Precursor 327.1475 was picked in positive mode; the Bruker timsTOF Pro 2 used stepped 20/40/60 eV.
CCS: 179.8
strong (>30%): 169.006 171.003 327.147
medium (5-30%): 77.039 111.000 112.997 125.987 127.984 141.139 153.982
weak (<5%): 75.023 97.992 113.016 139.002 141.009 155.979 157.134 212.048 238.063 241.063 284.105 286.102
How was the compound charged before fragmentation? [M+H]+
Elemental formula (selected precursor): C16H24ClN2O3+
Formula: C16H23ClN2O3
Ring/double-bond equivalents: 6
Q: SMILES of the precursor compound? CCC(CO)N1CCN(C(=O)c2cc(Cl)ccc2OC)CC1
